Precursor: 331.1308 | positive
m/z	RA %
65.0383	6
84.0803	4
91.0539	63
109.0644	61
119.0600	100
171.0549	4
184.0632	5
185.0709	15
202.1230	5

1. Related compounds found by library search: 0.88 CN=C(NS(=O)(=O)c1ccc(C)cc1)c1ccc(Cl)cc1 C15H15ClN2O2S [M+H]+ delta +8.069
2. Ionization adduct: [M+H]+
3. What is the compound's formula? C18H14N6O
4. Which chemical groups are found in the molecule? amide; benzene ring; pyridine
5. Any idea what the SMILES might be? c12cccc(NC(=O)c3nnn(-c4ccc(C)cc4)n3)c1cccn2
6. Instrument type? Orbitrap ID-X
7. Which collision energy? 30% (normalized)
